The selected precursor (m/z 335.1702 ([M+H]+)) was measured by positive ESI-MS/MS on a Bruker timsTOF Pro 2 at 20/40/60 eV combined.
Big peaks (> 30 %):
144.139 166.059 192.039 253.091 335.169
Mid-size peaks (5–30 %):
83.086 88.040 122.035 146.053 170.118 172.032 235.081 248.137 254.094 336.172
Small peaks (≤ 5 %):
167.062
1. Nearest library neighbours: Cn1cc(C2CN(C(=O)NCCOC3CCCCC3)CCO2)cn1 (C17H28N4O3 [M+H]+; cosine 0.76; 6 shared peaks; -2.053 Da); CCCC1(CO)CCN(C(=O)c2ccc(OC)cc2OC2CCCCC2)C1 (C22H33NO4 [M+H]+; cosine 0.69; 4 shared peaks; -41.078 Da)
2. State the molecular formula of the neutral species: C14H21F3N4O2
3. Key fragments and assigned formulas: 253.091 C8H12F3N4O2+; 192.039 C6H5F3N3O+; 166.059 C5H7F3N3+
4. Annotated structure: O=C(Nc1ccn(CC(F)(F)F)n1)N(CCO)C1CCCCC1
5. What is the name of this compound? 1-cyclohexyl-1-(2-hydroxyethyl)-3-[1-(2,2,2-trifluoroethyl)-1H-pyrazol-3-yl]urea
